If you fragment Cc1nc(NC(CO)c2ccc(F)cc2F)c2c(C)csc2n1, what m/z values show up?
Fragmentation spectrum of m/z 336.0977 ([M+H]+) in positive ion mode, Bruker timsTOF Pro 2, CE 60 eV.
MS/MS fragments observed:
short [below 5%]:
83.0302,99.0234,105.0452,122.0068,127.0362 [C7H5F2+],147.0360,148.0096
medium [5-30%]:
106.0530,109.0456,112.0223,119.0301,136.0223,139.0349 [C8H5F2+],180.0601
tall [above 30% of base peak]:
163.0331
Ion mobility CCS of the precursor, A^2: 173.8
